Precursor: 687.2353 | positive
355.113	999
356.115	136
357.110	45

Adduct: [2M+Na]+
Formula: C14H24N2O3S2
Precursor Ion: C28H48N4NaO6S4+
Instrument: Bruker timsTOF Pro 2
Collision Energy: 60 eV
Ccs: 253.5
